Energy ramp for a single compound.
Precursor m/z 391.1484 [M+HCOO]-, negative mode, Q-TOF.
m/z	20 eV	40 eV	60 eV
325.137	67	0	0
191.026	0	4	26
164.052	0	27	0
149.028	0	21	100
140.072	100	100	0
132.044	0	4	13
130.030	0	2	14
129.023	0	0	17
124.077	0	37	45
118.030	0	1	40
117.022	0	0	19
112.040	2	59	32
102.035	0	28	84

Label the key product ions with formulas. 325.137 C16H19F2N2O3-, 164.052 C9H7FNO-, 140.072 C7H10NO2-, 132.044 C8H6NO-, 124.077 C7H10NO-, 112.040 C5H6NO2-. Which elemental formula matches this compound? C16H21F3N2O3. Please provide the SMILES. COc1ccc(C(NC(=O)NCCC2(O)CCC2)C(F)(F)F)cc1.
